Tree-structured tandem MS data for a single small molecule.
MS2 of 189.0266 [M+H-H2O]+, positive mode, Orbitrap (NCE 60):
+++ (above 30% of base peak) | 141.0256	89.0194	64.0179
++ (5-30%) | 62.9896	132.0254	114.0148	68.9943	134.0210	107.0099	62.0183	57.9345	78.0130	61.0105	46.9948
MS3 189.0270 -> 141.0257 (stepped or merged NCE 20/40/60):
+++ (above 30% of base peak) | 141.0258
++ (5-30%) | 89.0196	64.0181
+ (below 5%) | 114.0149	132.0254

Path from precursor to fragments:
C7H4F3N2O+ -(CHFO)-> C6H3F2N2+
FORMULA: C7H5F3N2O2
SMILES: Nc1nccc(C(F)(F)F)c1C(=O)O
NAME: 2-AMINO-4-(TRIFLUOROMETHYL)NICOTINIC ACID
